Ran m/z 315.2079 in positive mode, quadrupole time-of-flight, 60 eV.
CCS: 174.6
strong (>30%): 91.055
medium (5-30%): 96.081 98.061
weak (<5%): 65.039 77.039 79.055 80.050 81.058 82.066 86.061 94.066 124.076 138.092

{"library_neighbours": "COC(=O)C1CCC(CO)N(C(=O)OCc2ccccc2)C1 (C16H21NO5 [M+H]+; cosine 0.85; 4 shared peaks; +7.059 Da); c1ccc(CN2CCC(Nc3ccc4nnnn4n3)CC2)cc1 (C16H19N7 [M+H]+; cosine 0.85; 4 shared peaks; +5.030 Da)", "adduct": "[M+H]+", "formula": "C19H26N2O2", "diagnostic_ions": "91.055 = benzyl/tropylium", "smiles": "c1ccccc1CCC(C)NC(=O)C(C)(C)c1c(C)noc1C"}
